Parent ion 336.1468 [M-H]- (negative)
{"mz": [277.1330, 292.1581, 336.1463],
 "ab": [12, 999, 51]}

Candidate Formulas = C18H19N5O2 (+0.6 ppm), C13H20ClN9 (+3.1 ppm), C16H18F3N5 (+7.8 ppm); 37 CHNOPSFCl formulas within 10 ppm
Formula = C18H19N5O2
Fragments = 292.1581 C17H18N5-
Smiles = Cc1nn(C)c2nc(C=Cc3cnn(C4CCC4)c3)cc(C(=O)O)c12
Instrument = Bruker timsTOF Pro 2
Collision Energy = 20 eV
Ccs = 199.4
